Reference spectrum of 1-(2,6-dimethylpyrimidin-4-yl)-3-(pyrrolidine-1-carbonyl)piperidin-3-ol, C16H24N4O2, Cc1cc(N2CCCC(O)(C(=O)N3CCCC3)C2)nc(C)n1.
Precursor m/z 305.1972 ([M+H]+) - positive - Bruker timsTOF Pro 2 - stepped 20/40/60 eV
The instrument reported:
**faint (≤ 5 %)** 96.081; 109.076; 136.087; 178.134
**moderate (5–30 %)** 124.077; 150.103
**intense (> 30 %)** 206.129; 305.198
CCS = 175.5
